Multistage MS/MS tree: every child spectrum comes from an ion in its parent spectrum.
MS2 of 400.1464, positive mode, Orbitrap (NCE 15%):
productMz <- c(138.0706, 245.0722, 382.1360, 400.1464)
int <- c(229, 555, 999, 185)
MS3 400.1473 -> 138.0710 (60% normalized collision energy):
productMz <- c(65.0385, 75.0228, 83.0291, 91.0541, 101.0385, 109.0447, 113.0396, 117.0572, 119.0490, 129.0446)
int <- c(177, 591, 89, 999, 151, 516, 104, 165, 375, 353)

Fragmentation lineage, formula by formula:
C21H20F2N3O3+ -(C13H11FN2O3)-> C8H9FN+
Fragmented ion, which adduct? [M+H]+. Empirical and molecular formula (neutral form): C21H19F2N3O3. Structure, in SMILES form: O=C(NCc1ccc(Oc2cccnc2)c(F)c1)NCC(O)c1ccc(F)cc1.
